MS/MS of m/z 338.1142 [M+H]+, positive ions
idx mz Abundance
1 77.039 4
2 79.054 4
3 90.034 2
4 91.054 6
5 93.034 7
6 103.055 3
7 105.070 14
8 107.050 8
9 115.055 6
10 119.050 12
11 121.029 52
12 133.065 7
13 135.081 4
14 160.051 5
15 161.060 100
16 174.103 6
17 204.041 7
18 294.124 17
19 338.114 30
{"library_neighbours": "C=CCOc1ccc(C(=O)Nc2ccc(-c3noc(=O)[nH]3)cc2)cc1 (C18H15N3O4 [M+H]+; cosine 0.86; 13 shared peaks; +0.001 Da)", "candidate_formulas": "C11H21ClN5O3P (-0.4 ppm), C13H18F3N3O2S (-0.8 ppm), C8H19ClF3N7S (+1.8 ppm), C18H15N3O4 (+2.0 ppm), C10H20Cl2F3N5 (+6.3 ppm); 70 CHNOPSFCl formulas within 10 ppm", "formula": "C18H15N3O4", "smiles": "C=CCOc1ccc(C(=O)Nc2cccc(-c3noc(=O)[nH]3)c2)cc1", "instrument": "Bruker timsTOF Pro 2", "collision_energy": "stepped 20/40/60 eV", "ccs": "190.5"}
